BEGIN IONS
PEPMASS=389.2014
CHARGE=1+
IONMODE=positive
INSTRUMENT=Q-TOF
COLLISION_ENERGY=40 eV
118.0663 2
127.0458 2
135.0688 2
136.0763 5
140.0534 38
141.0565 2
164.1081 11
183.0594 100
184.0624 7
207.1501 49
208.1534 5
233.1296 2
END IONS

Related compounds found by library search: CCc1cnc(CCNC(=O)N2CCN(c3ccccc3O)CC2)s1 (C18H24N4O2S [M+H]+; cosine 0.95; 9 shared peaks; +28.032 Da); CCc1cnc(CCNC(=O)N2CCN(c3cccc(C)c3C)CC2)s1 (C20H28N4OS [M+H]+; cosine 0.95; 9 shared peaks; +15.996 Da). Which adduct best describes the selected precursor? [M+H]+. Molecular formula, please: C20H28N4O2S. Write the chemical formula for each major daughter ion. 207.1501 C12H19N2O+; 183.0594 C8H11N2OS+; 164.1081 C10H14NO+; 140.0534 C7H10NS+; 136.0763 C8H10NO+. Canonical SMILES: CCOc1ccccc1N1CCN(C(=O)NCCc2ncc(CC)s2)CC1.
